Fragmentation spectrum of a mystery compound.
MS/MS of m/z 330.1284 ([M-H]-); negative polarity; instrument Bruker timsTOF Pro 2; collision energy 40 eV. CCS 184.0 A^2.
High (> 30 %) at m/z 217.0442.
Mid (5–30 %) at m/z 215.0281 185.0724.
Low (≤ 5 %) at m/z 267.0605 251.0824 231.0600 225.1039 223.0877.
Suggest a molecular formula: C17H21N3O2S
Suggested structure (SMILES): Cc1c(-c2ccccc2)[nH]c(SCCCC(=O)N(C)C)nc1=O
Structure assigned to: N,N-dimethyl-4-[(5-methyl-4-oxo-6-phenyl-1,4-dihydropyrimidin-2-yl)sulfanyl]butanamide
